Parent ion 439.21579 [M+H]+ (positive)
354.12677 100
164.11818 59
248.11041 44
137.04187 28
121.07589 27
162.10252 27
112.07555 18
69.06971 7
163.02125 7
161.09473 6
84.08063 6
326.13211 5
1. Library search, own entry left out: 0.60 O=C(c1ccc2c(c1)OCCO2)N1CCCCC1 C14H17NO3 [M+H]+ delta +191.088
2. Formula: C24H30N4O2S
3. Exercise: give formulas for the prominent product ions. 354.12677 C19H20N3O2S+, 248.11041 C14H18NOS+, 164.11818 C9H14N3+, 137.04187 C8H9S+, 121.07589 C7H9N2+
4. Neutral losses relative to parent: C5H11N (piperidine) to 354.12677
5. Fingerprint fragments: 84.08063 = tetrahydropyridinium (piperidine type)
6. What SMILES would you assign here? O=C(c1cc2c(s1)CCC(C(=O)N1CCN(c3ccccn3)CC1)C2)N1CCCCC1
7. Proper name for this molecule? 1-[2-(PIPERIDINE-1-CARBONYL)-4,5,6,7-TETRAHYDRO-1-BENZOTHIOPHENE-5-CARBONYL]-4-(PYRIDIN-2-YL)PIPERAZINE
8. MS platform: Orbitrap ID-X
9. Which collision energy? NCE 45
